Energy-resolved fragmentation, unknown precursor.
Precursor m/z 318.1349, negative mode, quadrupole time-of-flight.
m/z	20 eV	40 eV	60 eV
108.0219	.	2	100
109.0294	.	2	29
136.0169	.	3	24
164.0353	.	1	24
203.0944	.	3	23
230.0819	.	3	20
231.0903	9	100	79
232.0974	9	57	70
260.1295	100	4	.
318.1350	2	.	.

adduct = [M-H]-
fragments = 260.1295 C15H18NO3-, 232.0974 C13H14NO3-, 231.0903 C13H13NO3-, 230.0819 C13H12NO3-, 164.0353 C8H6NO3-, 136.0169 C7H4O3-
formula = C17H21NO5
smiles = C=C1CCN(C(=O)c2ccc(OCC(=O)O)c(OCC)c2)CC1
